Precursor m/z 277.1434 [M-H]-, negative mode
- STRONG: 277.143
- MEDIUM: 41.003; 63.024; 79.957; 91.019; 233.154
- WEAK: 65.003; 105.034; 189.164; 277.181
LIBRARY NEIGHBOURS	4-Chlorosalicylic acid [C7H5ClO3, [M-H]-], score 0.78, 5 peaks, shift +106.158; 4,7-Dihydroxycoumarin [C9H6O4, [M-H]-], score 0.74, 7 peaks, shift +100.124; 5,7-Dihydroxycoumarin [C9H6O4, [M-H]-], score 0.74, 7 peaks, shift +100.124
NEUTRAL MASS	278.1518
FORMULA	C16H22O4
NP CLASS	Polyketides; Macrolides; Zearalenones
GROUPS	lactone, phenol, benzene ring, long alkyl chain
SMILES	CC1CCCCCCCc2cc(O)cc(O)c2C(=O)O1
NAME	de-O-methyllasiodiplodin
INSTRUMENT	Orbitrap ID-X
COLLISION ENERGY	stepped or merged NCE 20/45/60
